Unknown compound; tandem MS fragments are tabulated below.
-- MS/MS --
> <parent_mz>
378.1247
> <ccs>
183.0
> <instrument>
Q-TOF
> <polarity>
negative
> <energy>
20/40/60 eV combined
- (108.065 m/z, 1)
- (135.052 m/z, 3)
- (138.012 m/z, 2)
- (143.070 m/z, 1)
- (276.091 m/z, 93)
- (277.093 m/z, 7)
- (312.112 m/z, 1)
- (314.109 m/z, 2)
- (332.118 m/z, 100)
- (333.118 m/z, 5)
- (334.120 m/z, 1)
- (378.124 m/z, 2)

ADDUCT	[M+HCOO]-
FORMULA	C17H20ClN3O2
SMILES	Cc1n[nH]c(C)c1CC(=O)N1CCC(O)C1c1ccc(Cl)cc1
